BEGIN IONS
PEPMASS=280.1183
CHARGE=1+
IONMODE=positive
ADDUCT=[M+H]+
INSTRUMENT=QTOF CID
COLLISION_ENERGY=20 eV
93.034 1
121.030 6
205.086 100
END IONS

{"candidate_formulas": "C14H17NO5 (+1.3 ppm), C15H13N5O (-3.5 ppm), C12H22FNOS2 (-6.0 ppm), C15H18FNOS (+6.1 ppm); 16 CHNOPSFCl formulas within 10 ppm", "formula": "C14H17NO5", "precursor_ion": "C14H18NO5+", "fragments": "205.086 C12H13O3+, 121.030 C7H5O2+", "smiles": "O=C(O)CNC(=O)c1cccc(OCC2CCCO2)c1", "name": "2-({3-[(oxolan-2-yl)methoxy]phenyl}formamido)acetic acid"}
